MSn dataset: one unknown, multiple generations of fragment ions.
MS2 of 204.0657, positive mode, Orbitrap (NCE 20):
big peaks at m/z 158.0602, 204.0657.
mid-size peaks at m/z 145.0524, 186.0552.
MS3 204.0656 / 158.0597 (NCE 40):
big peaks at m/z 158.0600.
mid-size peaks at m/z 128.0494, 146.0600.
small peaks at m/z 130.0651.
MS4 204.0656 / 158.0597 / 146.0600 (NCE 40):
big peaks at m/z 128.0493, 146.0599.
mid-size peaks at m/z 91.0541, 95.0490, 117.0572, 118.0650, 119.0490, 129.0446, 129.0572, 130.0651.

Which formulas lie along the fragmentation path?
C11H10NO3+, minus CH2O2 gives C10H8NO+, minus C gives C9H8NO+
Which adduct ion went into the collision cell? [M+H]+. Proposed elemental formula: C11H9NO3. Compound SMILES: O=C(O)COc1cccc2cccnc12.
